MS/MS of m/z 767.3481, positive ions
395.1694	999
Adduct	[2M+Na]+
Neutral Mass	372.1798
Formula	C19H24N4O4
Instrument	Bruker timsTOF Pro 2
Collision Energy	40 eV
Ccs	281.1
